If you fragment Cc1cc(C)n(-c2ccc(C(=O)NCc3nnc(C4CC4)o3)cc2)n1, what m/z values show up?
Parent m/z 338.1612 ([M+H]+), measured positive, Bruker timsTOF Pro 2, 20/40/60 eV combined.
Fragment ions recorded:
major: 199.0870 [C12H11N2O+]
moderate: 103.0545	130.0654	171.0915 [C11H11N2+]	172.0993 [C11H12N2+]	228.1134 [C13H14N3O+]	338.1612 [C18H20N5O2+]
minor: 156.0680 [C10H8N2+]
